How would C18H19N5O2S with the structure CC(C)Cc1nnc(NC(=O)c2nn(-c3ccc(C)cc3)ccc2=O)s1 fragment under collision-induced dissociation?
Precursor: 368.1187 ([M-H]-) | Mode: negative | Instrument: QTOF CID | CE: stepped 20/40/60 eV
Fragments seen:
130.067 | 35
158.061 | 1000
185.072 | 90 <C11H9N2O->
368.117 | 353 <C18H18N5O2S->
